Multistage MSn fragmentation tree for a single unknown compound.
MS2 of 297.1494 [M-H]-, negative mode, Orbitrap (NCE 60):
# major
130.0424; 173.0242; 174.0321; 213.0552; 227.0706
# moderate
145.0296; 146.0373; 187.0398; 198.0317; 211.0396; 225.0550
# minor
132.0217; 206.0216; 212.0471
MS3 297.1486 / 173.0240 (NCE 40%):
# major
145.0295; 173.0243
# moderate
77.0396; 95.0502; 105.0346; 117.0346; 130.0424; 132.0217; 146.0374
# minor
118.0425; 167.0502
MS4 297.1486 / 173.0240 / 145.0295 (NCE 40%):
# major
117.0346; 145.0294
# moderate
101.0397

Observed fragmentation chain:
C19H21O3-, minus C9H16 gives C10H5O3-, minus CO gives C9H5O2-
FORMULA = C19H22O3
SMILES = O=c1ccc2cc(CC=C(C)CCC=C(C)C)c(O)cc2o1
NAME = Ostruthin
MAIN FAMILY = Apiaceae
